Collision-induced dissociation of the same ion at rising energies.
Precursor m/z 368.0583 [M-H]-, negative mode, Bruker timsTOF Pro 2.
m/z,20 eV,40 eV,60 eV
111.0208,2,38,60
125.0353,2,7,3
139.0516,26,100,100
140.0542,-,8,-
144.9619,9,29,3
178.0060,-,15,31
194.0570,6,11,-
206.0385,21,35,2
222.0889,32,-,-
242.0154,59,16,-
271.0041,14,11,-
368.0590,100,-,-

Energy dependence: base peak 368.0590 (C16H16Cl2N3O3-) at low CE -> 139.0516 (C6H7N2O2-) at high CE.
- Interpreted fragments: 271.0041 C11H9Cl2N2O2-, 242.0154 C11H10Cl2NO-, 222.0889 C10H12N3O3-, 206.0385 C11H9ClNO-, 194.0570 C8H8N3O3-, 178.0060 C9H5ClNO-, 144.9619 C6H3Cl2-, 139.0516 C6H7N2O2-
- Identify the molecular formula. C16H17Cl2N3O3
- Resolved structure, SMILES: O=C1CC(NC(=O)C2CCCN2C(=O)c2cc(Cl)cc(Cl)c2)CN1
